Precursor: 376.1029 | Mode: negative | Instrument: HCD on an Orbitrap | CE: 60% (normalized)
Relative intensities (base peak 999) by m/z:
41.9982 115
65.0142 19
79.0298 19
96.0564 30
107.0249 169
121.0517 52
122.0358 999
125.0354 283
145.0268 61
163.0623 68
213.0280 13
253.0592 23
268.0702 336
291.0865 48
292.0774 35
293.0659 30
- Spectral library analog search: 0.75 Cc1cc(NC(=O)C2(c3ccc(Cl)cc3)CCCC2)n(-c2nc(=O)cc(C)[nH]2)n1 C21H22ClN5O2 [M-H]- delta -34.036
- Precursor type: [M-H]-
- Candidate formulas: C17H14F3N5O2 (+0.6 ppm), C14H18ClF6N3 (+2.2 ppm), C18H19NO8 (-2.4 ppm), C15H19F3N3O3P (-3.8 ppm), C22H19NO3S (+4.3 ppm); 61 CHNOPSFCl formulas within 5 ppm
- So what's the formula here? C17H14F3N5O2
- Which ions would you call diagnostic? 41.9982 = cyanate
- Groups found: amide, benzene ring, pyrazole, pyrimidine, trifluoromethyl
- Annotated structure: Cc1cc(NC(=O)c2cccc(C(F)(F)F)c2)n(-c2nc(=O)cc(C)[nH]2)n1
